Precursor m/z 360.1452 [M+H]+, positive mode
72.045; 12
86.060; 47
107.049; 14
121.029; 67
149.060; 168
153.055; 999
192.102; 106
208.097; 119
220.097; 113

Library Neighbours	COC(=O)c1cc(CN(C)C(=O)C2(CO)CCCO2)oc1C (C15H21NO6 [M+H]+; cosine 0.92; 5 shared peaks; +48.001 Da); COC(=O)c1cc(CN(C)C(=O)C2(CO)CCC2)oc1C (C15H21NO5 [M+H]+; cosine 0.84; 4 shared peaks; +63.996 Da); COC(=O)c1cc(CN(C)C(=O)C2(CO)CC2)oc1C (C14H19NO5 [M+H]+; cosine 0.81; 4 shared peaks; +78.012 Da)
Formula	C19H21NO6
Precursor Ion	C19H22NO6+
Fragments	208.097 C11H14NO3+, 153.055 C8H9O3+, 149.060 C9H9O2+
Rdbe	10
Groups	ester, amide, methoxy, benzene ring, furan
Smiles	COC(=O)c1cc(CN(C)C(=O)C2Oc3ccccc3OC2C)oc1C
Instrument	Bruker timsTOF Pro 2
Collision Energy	20 eV
Ccs	185.4
